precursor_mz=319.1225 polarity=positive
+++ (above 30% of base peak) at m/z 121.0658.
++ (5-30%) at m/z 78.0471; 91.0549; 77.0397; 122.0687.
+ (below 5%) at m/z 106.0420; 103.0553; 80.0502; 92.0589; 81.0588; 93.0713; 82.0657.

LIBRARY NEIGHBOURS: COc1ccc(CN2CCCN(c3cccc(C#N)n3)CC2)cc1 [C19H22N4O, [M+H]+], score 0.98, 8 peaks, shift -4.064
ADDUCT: [M+H]+
FORMULA: C15H18N4O2S
FRAGMENTS: 121.0658 C8H9O+, 91.0549 C7H7+, 78.0471 C6H6+
SMILES: Cc1nnc(NC(=O)C2CCN2Cc2ccc(OC)cc2)s1
INSTRUMENT: Bruker timsTOF Pro 2
COLLISION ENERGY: 60 eV
CCS: 175.7
